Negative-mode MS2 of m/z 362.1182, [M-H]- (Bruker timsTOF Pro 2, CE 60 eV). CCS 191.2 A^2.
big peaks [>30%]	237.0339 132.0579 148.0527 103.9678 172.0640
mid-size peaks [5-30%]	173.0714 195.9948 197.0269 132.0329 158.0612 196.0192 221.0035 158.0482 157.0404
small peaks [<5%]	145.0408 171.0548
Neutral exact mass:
363.1253
Molecular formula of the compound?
C17H21N3O4S
RDBE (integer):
9
Which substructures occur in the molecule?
sulfonamide; benzene ring
Best-matching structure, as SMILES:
CC1Cc2cc(S(=O)(=O)Nc3nnc(C4CCCCC4)o3)ccc2O1
